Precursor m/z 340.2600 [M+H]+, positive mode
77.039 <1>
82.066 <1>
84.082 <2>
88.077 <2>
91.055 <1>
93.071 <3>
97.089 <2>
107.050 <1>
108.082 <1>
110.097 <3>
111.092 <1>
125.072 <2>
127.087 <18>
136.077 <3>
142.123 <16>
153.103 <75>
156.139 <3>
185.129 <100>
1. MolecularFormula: C18H33N3O3
2. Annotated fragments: 185.129 C9H17N2O2+, 153.103 C8H13N2O+, 127.087 C6H11N2O+
3. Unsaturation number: 4
4. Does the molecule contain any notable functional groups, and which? methoxy; tertiary amine; urea; pyrrolidine
5. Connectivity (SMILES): CCOC1CC2(CCN(C(=O)NCC3CCCN3CCOC)C2)C1
6. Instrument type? Bruker timsTOF Pro 2
7. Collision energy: 40 eV
8. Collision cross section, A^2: 189.8
